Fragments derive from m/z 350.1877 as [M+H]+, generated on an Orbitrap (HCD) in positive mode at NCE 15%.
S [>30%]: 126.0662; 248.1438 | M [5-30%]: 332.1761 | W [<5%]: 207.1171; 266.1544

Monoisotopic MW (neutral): 349.1790
Formula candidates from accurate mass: C11H24FN9OS (-1.2 ppm), C15H25F2N3O4 (-2.5 ppm), C12H25FN7O2P (+3.7 ppm), C21H23N3O2 (+4.0 ppm); 20 CHNOPSFCl formulas within 5 ppm
What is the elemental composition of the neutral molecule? C21H23N3O2
Structure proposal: Cc1noc(CN2CCC(O)(c3ccc(-c4ccccc4)cc3)CC2)n1
